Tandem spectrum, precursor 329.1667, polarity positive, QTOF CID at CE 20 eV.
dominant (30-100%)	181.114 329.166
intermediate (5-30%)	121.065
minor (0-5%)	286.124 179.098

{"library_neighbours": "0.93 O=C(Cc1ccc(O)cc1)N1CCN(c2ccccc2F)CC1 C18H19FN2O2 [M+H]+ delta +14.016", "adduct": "[M+H]+", "neutral_mass": "328.1587", "formula": "C19H21FN2O2", "diagnostic_ions": "121.065 = methoxybenzyl", "groups": "amide, methoxy, aniline nitrogen, benzene ring, piperazine, aryl fluoride", "smiles": "COc1ccc(CC(=O)N2CCN(c3ccccc3F)CC2)cc1", "name": "1-[4-(2-fluorophenyl)piperazin-1-yl]-2-(4-methoxyphenyl)ethan-1-one"}
